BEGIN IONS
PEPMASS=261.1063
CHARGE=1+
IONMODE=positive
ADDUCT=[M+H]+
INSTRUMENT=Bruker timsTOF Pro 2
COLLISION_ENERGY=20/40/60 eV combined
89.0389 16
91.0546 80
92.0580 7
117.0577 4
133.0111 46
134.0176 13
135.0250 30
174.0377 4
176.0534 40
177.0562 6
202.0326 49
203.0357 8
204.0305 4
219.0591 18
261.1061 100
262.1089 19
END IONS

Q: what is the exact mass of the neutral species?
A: 260.0983
Q: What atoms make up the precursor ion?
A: C14H17N2OS+
Q: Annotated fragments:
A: 219.0591 C11H11N2OS+; 202.0326 C11H8NOS+; 176.0534 C10H10NS+; 174.0377 C10H8NS+
Q: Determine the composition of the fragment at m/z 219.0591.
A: C11H11N2OS+
Q: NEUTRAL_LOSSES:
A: C3H6 (propene) to 219.0591
Q: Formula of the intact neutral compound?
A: C14H16N2OS
Q: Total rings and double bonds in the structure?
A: 8
Q: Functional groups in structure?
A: amide, benzene ring, thiazole
Q: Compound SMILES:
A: Cc1nc(-c2ccccc2)c(C(=O)NC(C)C)s1
